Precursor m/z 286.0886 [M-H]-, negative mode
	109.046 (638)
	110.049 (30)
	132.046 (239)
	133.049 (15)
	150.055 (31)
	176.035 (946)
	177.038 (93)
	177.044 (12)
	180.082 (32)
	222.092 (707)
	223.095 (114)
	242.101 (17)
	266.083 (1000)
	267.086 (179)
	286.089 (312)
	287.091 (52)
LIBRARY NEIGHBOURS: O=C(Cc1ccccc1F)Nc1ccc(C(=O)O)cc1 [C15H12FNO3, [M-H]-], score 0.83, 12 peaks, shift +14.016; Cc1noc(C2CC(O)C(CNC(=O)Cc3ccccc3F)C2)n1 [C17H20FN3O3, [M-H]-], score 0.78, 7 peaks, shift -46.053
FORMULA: C16H14FNO3
PRECURSOR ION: C16H13FNO3-
GROUPS: carboxylic acid; amide; benzene ring; aryl fluoride
SMILES: Cc1cc(C(=O)O)ccc1NC(=O)Cc1ccccc1F
INSTRUMENT: Bruker timsTOF Pro 2
COLLISION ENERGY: 20 eV
CCS: 167.3
